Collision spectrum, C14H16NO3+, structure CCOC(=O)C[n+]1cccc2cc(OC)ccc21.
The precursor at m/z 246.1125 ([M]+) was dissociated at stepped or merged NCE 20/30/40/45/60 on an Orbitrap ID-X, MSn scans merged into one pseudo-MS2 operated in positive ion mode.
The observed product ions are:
55.054 4
70.065 8
98.096 100
116.049 2
158.060 3
159.068 7
172.076 4
173.084 6
175.063 12
218.082 32
246.113 29
